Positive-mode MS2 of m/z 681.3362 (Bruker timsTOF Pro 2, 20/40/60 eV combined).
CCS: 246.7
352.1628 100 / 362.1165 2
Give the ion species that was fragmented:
[2M+Na]+
What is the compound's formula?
C18H23N3O3
